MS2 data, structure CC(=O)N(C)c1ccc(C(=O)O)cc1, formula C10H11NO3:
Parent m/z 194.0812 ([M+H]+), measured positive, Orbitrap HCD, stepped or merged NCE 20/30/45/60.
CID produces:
43.0177 12
56.0494 6
79.0538 4
93.0570 65
106.0648 16
107.0726 6
108.0807 64
134.0600 7
150.0914 7
152.0706 13
194.0812 100
